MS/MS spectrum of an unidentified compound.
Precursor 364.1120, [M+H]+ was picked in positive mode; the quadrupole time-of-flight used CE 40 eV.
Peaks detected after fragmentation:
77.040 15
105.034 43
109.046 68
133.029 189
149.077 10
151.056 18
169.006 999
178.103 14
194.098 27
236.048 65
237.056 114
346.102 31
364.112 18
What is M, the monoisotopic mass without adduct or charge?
363.1037
Proposed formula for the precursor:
C19H20ClFNO3+
Interpret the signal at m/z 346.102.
C19H18ClFNO2+
Which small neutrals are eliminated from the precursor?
H2O (water) to 346.102
Elemental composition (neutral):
C19H19ClFNO3
Report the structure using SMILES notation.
O=C(O)c1cccc(CN2CCC(O)(Cc3ccc(F)cc3)C2)c1Cl
